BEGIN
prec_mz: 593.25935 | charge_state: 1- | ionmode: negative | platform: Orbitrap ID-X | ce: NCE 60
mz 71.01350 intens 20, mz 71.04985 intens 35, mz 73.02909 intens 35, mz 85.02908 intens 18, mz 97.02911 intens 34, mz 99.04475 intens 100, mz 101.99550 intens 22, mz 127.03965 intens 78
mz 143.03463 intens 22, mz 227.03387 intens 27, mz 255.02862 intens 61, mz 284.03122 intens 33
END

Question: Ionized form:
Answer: [M+HCOO]-
Question: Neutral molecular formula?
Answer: C29H40O10
Question: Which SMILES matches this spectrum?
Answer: CC1CC(O)C2(O)OC3CC4(C=O)C(CCC5C4CCC4(C)C(O)(C6=CC(=O)OC6)CCC54O)CC3OC2O1
